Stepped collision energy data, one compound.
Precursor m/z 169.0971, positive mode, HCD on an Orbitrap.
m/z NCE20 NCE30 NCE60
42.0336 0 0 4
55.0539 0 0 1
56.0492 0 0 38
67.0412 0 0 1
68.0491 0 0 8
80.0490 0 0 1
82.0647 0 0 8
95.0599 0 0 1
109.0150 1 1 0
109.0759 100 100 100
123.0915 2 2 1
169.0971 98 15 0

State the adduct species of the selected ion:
[M+H]+
Which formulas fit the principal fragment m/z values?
109.0759 C6H9N2+
What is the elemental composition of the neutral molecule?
C8H12N2O2
Enter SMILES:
Cc1c(CCC(=O)O)cnn1C
